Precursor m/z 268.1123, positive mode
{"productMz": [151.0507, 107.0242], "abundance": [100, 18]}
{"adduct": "[M+H]+", "formula": "C12H17N3O2S", "smiles": "c1(C(=O)N2CCC(SC)C2)cn2c(n1)COCC2", "instrument": "Bruker timsTOF Pro 2", "collision_energy": "40 eV", "ccs": "160.6"}
